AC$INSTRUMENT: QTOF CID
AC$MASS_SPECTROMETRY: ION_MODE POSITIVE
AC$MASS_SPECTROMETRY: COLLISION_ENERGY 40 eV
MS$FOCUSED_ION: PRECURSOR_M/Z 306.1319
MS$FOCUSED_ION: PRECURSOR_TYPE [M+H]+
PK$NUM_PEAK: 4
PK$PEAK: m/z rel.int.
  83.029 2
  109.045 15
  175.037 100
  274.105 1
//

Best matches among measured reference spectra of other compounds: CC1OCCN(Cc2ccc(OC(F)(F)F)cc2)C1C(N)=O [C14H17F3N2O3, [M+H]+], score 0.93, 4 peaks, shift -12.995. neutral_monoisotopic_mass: 305.1239. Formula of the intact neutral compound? C14H18F3NO3. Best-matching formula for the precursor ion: C14H19F3NO3+. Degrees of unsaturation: 5. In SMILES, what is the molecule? c1cc(CN2CC(OC)CC2CO)cc(OC(F)(F)F)c1.
